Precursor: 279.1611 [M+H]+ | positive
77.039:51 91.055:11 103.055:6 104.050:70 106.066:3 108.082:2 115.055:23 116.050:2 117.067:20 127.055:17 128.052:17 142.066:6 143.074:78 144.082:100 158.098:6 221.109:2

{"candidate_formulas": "C17H18N4 (+2.4 ppm), C7H16F2N10 (+3.9 ppm), C16H22O4 (+7.2 ppm); 15 CHNOPSFCl formulas within 10 ppm", "formula": "C17H18N4", "rdbe": "11", "groups": "aniline nitrogen; benzene ring", "smiles": "Cc1cccc(NC(C)c2cn(-c3ccccc3)nn2)c1", "instrument": "Bruker timsTOF Pro 2", "collision_energy": "40 eV", "ccs": "169.8"}
